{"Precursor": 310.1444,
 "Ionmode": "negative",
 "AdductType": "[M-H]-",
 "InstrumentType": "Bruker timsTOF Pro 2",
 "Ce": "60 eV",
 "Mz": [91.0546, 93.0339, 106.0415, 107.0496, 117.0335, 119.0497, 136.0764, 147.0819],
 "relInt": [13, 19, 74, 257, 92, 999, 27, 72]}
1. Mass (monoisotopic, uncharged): 311.1521
2. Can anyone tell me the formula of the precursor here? C19H20NO3-
3. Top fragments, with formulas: 119.0497 C8H7O-, 117.0335 C8H5O-, 107.0496 C7H7O-
4. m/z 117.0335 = C8H5O-
5. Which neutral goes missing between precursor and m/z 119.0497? C11H13NO2
6. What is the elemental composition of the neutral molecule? C19H21NO3
7. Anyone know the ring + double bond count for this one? 10
8. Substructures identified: amide, phenol, benzene ring
9. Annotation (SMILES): CC1(C(=O)NCCc2ccccc2O)CCOc2ccccc21
